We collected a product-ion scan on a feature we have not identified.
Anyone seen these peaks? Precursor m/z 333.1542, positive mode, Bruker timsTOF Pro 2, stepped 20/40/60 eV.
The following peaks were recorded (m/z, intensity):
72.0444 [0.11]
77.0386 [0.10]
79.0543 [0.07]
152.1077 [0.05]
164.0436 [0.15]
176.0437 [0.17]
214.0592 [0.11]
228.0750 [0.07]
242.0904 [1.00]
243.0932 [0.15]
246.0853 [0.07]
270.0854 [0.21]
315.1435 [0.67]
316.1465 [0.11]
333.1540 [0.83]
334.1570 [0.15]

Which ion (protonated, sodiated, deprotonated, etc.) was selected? [M+H]+. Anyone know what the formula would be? C14H19F3N4O2. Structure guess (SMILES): CN(C)C(=O)CC1(O)CCCN(c2ccc(C(F)(F)F)nn2)C1. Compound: 2-{3-hydroxy-1-[6-(trifluoromethyl)pyridazin-3-yl]piperidin-3-yl}-N,N-dimethylacetamide.
